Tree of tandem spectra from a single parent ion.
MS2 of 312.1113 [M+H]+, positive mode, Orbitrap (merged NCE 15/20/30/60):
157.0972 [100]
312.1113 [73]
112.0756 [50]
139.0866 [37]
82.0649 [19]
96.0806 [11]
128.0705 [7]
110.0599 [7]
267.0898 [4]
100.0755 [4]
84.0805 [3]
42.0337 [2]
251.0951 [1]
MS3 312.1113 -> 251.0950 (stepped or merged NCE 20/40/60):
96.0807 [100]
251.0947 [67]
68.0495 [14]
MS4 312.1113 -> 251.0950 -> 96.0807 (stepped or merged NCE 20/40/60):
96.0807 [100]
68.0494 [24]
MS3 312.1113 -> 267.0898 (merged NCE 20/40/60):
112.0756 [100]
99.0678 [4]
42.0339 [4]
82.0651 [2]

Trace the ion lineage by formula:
C14H19ClN3O3+ -(CH3NO2)-> C13H16ClN2O+ -(C7H6ClNO)-> C6H10N+
C14H19ClN3O3+ -(CH3NO)-> C13H16ClN2O2+
1. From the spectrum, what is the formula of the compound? C14H18ClN3O3
2. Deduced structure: Clc1ccccc1NC(=O)CN1CCCC(O)(C(N)=O)C1
